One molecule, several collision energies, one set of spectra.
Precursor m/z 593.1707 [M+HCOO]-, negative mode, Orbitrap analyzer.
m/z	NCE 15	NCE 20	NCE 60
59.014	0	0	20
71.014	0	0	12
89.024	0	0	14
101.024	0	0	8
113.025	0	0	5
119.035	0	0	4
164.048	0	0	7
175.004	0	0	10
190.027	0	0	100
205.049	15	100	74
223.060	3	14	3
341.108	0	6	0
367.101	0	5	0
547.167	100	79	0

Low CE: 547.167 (C23H31O15-) most intense. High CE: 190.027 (C10H6O4-) most intense.
1. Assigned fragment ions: 547.167 C23H31O15-, 223.060 C11H11O5-, 205.049 C11H9O4-, 190.027 C10H6O4-, 89.024 C3H5O3-, 71.014 C3H3O2-, 59.014 C2H3O2-
2. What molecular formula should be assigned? C23H32O15
3. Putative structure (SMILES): C(=O)(C=Cc1cc(OC)c(O)c(OC)c1)OC1C(O)C(CO)OC1(CO)OC1OC(CO)C(O)C(O)C1O
4. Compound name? Sibiricose A6
5. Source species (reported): Polygala tenuifolia, Polygala sibirica and 2 more
